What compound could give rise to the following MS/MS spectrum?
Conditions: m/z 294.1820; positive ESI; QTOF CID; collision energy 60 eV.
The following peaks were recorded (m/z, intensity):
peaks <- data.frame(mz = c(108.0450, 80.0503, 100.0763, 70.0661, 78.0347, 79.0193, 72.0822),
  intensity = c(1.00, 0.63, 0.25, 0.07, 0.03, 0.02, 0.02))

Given [M+H]+, one obtains M = 294.1820 - 1.0073 = 293.1747 Da.
The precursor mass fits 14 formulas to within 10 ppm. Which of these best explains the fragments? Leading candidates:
C12H24FN3O4 -1.2 ppm, 100%
C15H23N3O3 +2.7 ppm, 100%
C13H20FN7 -5.8 ppm, 99%
C8H20FN9O2 +7.9 ppm, 100%
In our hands C15H23N3O3 and C12H24FN3O4 covered the product ions equally; we went with C15H23N3O3 (+2.7 ppm, RDBE 6).
Main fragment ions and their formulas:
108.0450 C6H6NO+, loss of C9H18N2O2
100.0763 C5H10NO+, loss of C10H14N2O2; methylene-morpholinium
80.0503 C5H6N+, loss of C10H18N2O3
70.0661 C4H8N+, loss of C11H16N2O3
Assign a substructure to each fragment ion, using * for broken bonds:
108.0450 *Cc1ccc(O*)nc1
100.0763 *C1CN(C)CCO1
80.0503 *c1ccc(*)nc1
70.0661 *CCN(C)C*
Output: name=4-methyl-N-{[6-(propan-2-yloxy)pyridin-3-yl]methyl}morpholine-2-carboxamide; formula=C15H23N3O3; smiles=C1CN(C)CC(C(=O)NCc2ccc(OC(C)C)nc2)O1
